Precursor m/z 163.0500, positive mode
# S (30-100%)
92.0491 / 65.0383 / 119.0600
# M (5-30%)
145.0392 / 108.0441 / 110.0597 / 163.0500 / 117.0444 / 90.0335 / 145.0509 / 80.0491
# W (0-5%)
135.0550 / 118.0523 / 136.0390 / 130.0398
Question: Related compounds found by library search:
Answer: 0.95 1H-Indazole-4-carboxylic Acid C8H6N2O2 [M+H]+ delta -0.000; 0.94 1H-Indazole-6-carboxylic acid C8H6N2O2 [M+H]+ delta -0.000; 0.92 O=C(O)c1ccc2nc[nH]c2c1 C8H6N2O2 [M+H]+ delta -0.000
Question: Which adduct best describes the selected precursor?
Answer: [M+H]+
Question: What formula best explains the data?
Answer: C8H6N2O2
Question: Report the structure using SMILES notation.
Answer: O=C(O)c1ccc2[nH]ncc2c1
Question: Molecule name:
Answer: 1H-indazole-5-carboxylic Acid
Question: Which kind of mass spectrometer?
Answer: Orbitrap ID-X
Question: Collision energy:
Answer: NCE 45
